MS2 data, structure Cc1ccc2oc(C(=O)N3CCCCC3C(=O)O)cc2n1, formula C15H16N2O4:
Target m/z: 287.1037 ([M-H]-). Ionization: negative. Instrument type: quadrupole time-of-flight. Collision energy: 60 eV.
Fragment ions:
strong (>30%): 132.045
medium (5-30%): 90.035 122.060 131.037 134.061
weak (<5%): 94.030 121.053 187.088
CCS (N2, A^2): 235.1
